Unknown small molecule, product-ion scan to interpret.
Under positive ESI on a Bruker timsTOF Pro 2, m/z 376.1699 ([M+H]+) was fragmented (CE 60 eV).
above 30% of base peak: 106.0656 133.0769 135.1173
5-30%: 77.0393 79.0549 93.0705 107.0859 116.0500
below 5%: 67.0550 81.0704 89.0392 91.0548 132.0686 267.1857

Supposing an [M+H]+ ion, M works out to 376.1699 - 1.0073 = 375.1626 Da.
Of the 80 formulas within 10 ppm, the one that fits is C19H25N3O3S (+2.6 ppm, RDBE 9).
Explained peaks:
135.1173 C10H15+, loss of C9H11N3O3S
133.0769 C8H9N2+, loss of C11H17NO3S
132.0686 C8H8N2+, loss of C11H18NO3S
116.0500 C8H6N+, loss of C11H20N2O3S
107.0859 C8H11+, loss of C11H15N3O3S
106.0656 C7H8N+, loss of C12H18N2O3S
93.0705 C7H9+, loss of C12H17N3O3S
79.0549 C6H7+, loss of C13H19N3O3S
77.0393 C6H5+, loss of C13H21N3O3S; phenyl
The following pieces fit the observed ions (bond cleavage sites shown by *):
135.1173 *C1C2CC3CC(C2)CC1C3
133.0769 *Nc1ccc2c(c1)N(*)CC2
132.0686 *Nc1ccc2c(c1)N(*)CC2
116.0500 *c1ccc2c(c1)N(*)CC2
Our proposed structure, N(C(=O)C1C2CC3CC(C2)CC1C3)c1ccc2c(c1)N(S(N)(=O)=O)CC2, matches the formula C19H25N3O3S.
